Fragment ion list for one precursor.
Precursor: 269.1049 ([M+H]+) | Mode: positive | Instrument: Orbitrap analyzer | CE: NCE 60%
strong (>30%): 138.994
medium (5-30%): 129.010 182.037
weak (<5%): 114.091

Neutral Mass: 268.0979
Precursor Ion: C13H18ClN2O2+
Fragments: 182.037 C9H9ClNO+, 138.994 C7H4ClO+
Neutral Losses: C4H9NO (morpholine) to 182.037
Formula: C13H17ClN2O2
Rdbe: 6
Class: Benzene and substituted derivatives / Benzoic acids and derivatives
Groups: amide; tertiary amine; benzene ring; morpholine; aryl chloride
Name: moclobemide
Smiles: O=C(NCCN1CCOCC1)c1ccc(Cl)cc1
